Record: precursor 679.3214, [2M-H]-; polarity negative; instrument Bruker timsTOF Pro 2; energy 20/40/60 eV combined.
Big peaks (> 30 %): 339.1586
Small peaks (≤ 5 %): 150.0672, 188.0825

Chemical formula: C17H20N6O2. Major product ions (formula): 339.1586 C17H19N6O2-, 150.0672 C7H8N3O-. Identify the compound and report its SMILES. CN(C)c1cc(C#N)cc(C(=O)N2CCCCC2c2nc(=O)[nH][nH]2)c1. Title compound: 3-(dimethylamino)-5-[2-(5-oxo-2,5-dihydro-1H-1,2,4-triazol-3-yl)piperidine-1-carbonyl]benzonitrile.
